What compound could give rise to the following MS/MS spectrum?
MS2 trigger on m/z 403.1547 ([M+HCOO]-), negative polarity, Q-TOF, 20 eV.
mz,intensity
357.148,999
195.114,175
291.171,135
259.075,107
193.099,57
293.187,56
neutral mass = 358.1562
precursor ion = C17H27N2O7S-
fragments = 357.148 C16H25N2O5S-; 291.171 C16H23N2O3-; 259.075 C10H15N2O4S-; 195.114 C10H15N2O2-; 193.099 C10H13N2O2-
neutral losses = CH2O2 (formic acid from the adduct) to 357.148
formula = C16H26N2O5S
rdbe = 5
groups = amide, alcohol
smiles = CNC(=O)C1CCS(=O)(=O)C12CN(C(=O)CC1(O)CCCCC1)C2
